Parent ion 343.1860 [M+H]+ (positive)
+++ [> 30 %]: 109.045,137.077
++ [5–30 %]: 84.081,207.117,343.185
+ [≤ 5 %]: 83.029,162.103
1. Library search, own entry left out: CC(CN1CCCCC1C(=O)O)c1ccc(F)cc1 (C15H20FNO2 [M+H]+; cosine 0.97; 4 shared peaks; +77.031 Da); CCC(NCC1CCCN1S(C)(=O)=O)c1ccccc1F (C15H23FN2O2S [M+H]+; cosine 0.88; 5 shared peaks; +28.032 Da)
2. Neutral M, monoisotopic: 342.1777
3. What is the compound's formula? C17H27FN2O2S
4. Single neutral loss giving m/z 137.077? C8H18N2O2S
5. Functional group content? tertiary amine; sulfonamide; benzene ring; piperidine; aryl fluoride
6. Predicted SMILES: CCC(c1ccc(F)cc1)N1CCC(N(C)S(=O)(=O)CC)CC1
7. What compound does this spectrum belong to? N-{1-[1-(4-fluorophenyl)propyl]piperidin-4-yl}-N-methylethane-1-sulfonamide
8. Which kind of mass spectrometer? Bruker timsTOF Pro 2
9. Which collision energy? 20/40/60 eV combined
10. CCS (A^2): 176.6
